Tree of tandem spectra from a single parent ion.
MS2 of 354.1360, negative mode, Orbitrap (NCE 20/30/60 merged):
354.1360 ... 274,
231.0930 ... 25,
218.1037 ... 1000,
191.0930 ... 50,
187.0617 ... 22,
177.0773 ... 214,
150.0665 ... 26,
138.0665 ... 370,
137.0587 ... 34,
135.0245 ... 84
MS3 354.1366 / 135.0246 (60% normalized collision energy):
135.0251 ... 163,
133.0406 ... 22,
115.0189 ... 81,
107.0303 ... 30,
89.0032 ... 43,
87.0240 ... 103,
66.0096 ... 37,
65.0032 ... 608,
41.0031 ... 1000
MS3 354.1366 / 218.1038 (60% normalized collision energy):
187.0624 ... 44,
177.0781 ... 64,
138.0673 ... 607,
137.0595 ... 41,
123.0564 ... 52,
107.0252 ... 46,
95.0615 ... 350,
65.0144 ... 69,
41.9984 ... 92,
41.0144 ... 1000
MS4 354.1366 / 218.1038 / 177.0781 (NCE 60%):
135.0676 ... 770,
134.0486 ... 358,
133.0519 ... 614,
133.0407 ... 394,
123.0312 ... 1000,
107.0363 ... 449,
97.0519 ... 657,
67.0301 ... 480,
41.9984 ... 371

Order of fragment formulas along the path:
C18H17FN5O2-, minus C8H5FO gives C10H12N5O-, minus C2H3N gives C8H9N4O-
Question: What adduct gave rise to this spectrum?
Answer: [M-H]-
Question: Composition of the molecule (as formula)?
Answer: C18H18FN5O2
Question: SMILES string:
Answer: Cc1cc(NC(=O)Cc2ccc(F)cc2)n(-c2nc(=O)c(C)c(C)[nH]2)n1
